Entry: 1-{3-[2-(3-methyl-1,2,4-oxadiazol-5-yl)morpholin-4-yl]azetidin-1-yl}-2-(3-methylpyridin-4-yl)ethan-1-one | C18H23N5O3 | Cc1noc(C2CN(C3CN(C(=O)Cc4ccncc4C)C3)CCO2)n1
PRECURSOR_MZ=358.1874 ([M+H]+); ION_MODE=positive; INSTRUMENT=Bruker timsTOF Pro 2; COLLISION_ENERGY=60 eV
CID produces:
77.0393/7.4, 79.0549/7.7, 83.0248/7.1, 98.0608/8.1, 106.0659/33.2, 107.0739/100.0, 134.0610/97.2, 163.0876/3.9
Ion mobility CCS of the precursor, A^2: 182.0
